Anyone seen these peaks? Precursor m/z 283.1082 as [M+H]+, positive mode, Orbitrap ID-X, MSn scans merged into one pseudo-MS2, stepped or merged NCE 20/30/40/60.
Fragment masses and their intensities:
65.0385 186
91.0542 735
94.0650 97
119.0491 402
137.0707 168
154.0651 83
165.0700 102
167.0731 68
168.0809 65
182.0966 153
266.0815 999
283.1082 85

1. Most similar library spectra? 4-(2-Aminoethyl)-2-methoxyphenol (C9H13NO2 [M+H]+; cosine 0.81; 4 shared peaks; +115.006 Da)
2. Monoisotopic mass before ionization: 282.1004
3. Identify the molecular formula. C16H14N2O3
4. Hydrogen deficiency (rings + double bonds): 11
5. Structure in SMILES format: NC(=O)c1cccc(NC(=O)C2COc3ccccc32)c1
